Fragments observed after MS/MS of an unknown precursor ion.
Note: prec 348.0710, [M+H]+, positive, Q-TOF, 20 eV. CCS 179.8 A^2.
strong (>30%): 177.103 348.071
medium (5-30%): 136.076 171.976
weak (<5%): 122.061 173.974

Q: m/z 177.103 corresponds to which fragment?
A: C10H13N2O+
Q: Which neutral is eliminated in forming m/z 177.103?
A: C6H6BrN
Q: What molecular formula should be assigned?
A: C16H18BrN3O
Q: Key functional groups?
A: phenol, tertiary amine, aniline nitrogen, benzene ring, pyridine, piperazine, aryl bromide
Q: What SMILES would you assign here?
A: c1c(Br)cncc1CN1CCN(c2ccccc2O)CC1
